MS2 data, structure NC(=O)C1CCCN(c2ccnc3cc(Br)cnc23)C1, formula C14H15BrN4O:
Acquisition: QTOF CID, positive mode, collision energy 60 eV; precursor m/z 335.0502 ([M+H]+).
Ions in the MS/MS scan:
major (>30%): [130.0533,145.0645,157.0644,208.9713,209.9649,223.9813,235.9811,249.9932]
moderate (5-30%): [129.0457,207.9636,247.9821,248.9849,251.9973]
Collision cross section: 164.7
